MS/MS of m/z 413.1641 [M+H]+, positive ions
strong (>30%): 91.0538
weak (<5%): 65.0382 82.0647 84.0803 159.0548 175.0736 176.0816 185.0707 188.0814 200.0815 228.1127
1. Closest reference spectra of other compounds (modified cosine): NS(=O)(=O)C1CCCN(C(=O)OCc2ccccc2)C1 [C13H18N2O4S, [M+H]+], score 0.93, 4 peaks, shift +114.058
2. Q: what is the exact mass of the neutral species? 412.1569
3. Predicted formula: C21H24N4O3S
4. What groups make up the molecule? sulfonamide; benzene ring; pyrrolidine; pyrimidine
5. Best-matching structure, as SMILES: CN(C1CCN(c2nc3ccccc3c(=O)n2C)C1)S(=O)(=O)Cc1ccccc1
6. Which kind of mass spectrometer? Orbitrap ID-X
7. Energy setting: 60% (normalized)
